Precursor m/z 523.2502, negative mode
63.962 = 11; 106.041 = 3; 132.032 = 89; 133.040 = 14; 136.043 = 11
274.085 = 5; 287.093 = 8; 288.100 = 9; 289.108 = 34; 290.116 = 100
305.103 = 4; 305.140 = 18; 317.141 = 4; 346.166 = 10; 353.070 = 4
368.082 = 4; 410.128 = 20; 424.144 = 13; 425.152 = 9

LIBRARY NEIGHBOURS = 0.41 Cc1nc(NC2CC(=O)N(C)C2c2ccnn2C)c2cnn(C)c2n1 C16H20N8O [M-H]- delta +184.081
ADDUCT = [M-H]-
FORMULA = C27H36N6O3S
FRAGMENTS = 424.144 C21H22N5O3S-; 410.128 C20H20N5O3S-; 353.070 C17H13N4O3S-; 346.166 C20H20N5O-; 63.962 O2S-
NAME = Fedratinib
SMILES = Cc1cnc(Nc2ccc(OCCN3CCCC3)cc2)nc1Nc1cccc(S(=O)(=O)NC(C)(C)C)c1
INSTRUMENT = Orbitrap ID-X
COLLISION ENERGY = 60% (normalized)
